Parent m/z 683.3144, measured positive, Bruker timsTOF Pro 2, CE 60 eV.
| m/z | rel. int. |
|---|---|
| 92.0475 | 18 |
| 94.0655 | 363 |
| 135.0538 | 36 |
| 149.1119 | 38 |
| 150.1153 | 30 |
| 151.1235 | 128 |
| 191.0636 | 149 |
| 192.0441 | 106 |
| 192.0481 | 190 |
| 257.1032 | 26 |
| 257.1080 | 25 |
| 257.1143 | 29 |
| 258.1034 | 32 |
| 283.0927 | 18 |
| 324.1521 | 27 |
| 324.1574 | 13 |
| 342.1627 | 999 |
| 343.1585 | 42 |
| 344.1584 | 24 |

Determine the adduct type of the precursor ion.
[2M+H]+
Q: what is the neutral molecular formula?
C19H20FN3O2
Peak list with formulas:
258.1034 C14H13FN3O+; 151.1235 C9H15N2+; 135.0538 C7H7N2O+; 94.0655 C6H8N+
What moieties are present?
amide; lactam; benzene ring; pyridine; aryl fluoride
Compound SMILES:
CC(C)N(Cc1cccnc1)C(=O)c1cc2c(cc1F)NC(=O)CC2
